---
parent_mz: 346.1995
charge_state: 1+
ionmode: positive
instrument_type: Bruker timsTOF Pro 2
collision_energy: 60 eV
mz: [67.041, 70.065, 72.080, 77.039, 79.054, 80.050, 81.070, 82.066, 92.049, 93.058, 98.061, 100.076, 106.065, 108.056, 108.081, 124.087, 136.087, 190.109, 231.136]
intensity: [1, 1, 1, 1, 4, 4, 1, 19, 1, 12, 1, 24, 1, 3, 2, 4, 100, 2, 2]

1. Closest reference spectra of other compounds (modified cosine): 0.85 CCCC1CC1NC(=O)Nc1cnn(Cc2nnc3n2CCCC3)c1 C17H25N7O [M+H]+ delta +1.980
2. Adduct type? [M+H]+
3. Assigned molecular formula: C16H23N7O2
4. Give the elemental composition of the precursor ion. C16H24N7O2+
5. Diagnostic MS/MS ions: 100.076 = methylene-morpholinium
6. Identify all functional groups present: amide; tertiary amine; morpholine; pyrazole
7. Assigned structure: n1nc2n(c1Cn1cc(NC(=O)CN3CCOCC3)cn1)CCCC2
8. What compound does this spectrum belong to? 2-(morpholin-4-yl)-N-[1-({5H,6H,7H,8H-[1,2,4]triazolo[4,3-a]pyridin-3-yl}methyl)-1H-pyrazol-4-yl]acetamide
